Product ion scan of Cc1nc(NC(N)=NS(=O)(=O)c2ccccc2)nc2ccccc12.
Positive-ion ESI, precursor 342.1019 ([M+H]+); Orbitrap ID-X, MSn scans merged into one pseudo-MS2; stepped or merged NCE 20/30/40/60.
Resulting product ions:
strong (>30%): 77.0384 95.0489 105.0444 141.0002 325.0752 342.1013
medium (5-30%): 51.0229 53.0384 160.0867
weak (<5%): 116.0494 125.0706 161.0708 184.0743 185.0820
